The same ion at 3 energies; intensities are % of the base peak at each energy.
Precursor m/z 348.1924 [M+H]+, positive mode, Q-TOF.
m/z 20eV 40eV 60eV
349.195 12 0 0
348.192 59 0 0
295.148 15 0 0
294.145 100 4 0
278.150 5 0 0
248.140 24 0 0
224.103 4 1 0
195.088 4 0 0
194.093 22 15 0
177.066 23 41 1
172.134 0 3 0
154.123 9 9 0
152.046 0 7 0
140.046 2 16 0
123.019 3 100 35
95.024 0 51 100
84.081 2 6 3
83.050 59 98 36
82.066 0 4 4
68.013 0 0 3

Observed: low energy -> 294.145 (C14H20N3O4+) base peak; high energy -> 95.024 (C4H3N2O+) base peak.
1. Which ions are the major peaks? 294.145 C14H20N3O4+; 248.140 C13H18N3O2+; 194.093 C9H12N3O2+; 177.066 C9H9N2O2+; 123.019 C5H3N2O2+; 95.024 C4H3N2O+; 83.050 C5H7O+
2. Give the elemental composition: C18H25N3O4
3. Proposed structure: C12(CCOC1)CN(C(=O)c1cnc(OCC3CC3)cn1)CC(CC)O2
4. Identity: 9-[5-(cyclopropylmethoxy)pyrazine-2-carbonyl]-7-ethyl-2,6-dioxa-9-azaspiro[4.5]decane
